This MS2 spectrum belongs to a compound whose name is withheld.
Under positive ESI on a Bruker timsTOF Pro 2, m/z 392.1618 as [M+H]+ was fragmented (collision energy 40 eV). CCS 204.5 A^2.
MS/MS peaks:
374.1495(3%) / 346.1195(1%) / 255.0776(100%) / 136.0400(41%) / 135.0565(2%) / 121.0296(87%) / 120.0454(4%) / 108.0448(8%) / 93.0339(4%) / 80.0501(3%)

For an [M+H]+ ion, the uncharged species has mass 392.1618 - 1.0073 = 391.1545 Da.
Formula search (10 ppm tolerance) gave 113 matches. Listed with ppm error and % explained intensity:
C19H22FN3O5 +0.4 ppm, 100%
C20H26NO5P -0.9 ppm, 100%
C16H27Cl2N5O2 +0.9 ppm, 100%
C21H26ClNO4 -1.3 ppm, 100%
C22H21N3O4 +3.4 ppm, 100%
Candidate C22H21N3O4 preferred (+3.4 ppm, RDBE 14); candidates such as C19H22FN3O5 achieve the same coverage only with more heteroatom kinds.
Fragment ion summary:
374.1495 C22H20N3O3+, loss of water (H2O)
255.0776 C14H11N2O3+, loss of C8H11NO
136.0400 C7H6NO2+, loss of C15H16N2O2
121.0296 C7H5O2+, loss of C15H17N3O2
120.0454 C7H6NO+, loss of C15H16N2O3
108.0448 C6H6NO+, loss of C16H16N2O3
93.0339 C6H5O+, loss of C16H17N3O3
80.0501 C5H6N+, loss of C17H16N2O4
Suggested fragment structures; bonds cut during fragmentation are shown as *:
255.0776 *C(=O)c1ccc(NC(=O)c2ccn(C)c(=O)c2)cc1
136.0400 *C(=O)c1ccn(C)c(=O)c1
108.0448 *c1ccn(C)c(=O)c1
93.0339 *Oc1ccc(*)cc1
We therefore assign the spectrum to CCOc1ccc(NC(=O)c2ccc(NC(=O)c3ccn(C)c(=O)c3)cc2)cc1, a compound of formula C22H21N3O4.
